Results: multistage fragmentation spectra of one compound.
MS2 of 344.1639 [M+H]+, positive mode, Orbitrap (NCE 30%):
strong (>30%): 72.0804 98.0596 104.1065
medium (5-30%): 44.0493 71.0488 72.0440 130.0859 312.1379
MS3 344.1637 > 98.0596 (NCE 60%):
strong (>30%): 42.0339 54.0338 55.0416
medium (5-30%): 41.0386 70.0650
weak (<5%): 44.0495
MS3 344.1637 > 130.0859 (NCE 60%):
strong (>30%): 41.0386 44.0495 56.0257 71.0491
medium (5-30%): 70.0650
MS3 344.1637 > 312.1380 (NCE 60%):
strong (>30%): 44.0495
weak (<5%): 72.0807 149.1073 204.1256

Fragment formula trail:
C15H26N3O4S+ -(C10H18N2O3S)-> C5H8NO+
C15H26N3O4S+ -(C9H14N2O2S)-> C6H12NO2+
C15H26N3O4S+ -(CH4O)-> C14H22N3O3S+
Best-fit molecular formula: C15H25N3O4S
Structure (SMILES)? COCCCN(C)C(=O)Nc1ccc(S(=O)(=O)N(C)C)c(C)c1
